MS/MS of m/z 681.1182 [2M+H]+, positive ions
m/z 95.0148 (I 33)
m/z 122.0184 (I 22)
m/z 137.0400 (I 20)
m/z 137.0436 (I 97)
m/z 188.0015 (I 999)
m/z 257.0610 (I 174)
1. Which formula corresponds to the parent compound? C14H16N2O4S2
2. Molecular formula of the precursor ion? C28H33N4O8S4+
3. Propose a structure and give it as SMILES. C1(c2cccs2)CCCN1C(=O)c1coc(S(=O)(=O)NC)c1
4. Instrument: Bruker timsTOF Pro 2
5. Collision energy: 60 eV
6. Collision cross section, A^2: 238.1
